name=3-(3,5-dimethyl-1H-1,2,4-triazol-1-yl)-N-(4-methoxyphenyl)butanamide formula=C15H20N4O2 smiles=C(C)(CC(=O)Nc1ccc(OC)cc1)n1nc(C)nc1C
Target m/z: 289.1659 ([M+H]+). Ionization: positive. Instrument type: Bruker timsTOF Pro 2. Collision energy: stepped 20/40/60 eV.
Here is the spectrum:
Tall | 122.0604 98.0714 289.1658 192.1022
Medium | 150.0554 95.0492
Ion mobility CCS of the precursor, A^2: 173.5
